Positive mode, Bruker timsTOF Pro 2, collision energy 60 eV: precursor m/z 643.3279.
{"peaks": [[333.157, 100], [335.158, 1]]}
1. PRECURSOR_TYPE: [2M+Na]+
2. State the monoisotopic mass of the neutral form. 310.1681
3. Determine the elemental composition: C19H22N2O2
4. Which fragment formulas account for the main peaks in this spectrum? 333.157 C19H22N2NaO2+
